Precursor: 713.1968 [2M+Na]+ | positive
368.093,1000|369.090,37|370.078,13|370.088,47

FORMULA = C18H19NO4S
INSTRUMENT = Bruker timsTOF Pro 2
COLLISION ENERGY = 40 eV
CCS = 271.0
